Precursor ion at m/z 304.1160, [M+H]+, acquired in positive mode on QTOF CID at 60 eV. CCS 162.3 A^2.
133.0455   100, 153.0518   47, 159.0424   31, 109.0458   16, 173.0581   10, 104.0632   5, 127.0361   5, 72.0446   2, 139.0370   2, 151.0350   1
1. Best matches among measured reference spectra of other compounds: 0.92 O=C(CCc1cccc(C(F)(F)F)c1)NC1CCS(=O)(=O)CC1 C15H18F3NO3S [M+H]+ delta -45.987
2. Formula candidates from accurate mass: C10H22ClNO7 (+0.8 ppm), C9H22NO8P (+1.4 ppm), C14H16F3NO3 (+1.6 ppm); 43 CHNOPSFCl formulas within 10 ppm
3. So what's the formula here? C14H16F3NO3
4. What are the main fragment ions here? 173.0581 C9H8F3+, 159.0424 C8H6F3+
5. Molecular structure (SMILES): C(=O)(O)CCNC(=O)CC(C)c1ccc(C(F)(F)F)cc1
6. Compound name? 3-{3-[4-(trifluoromethyl)phenyl]butanamido}propanoic acid
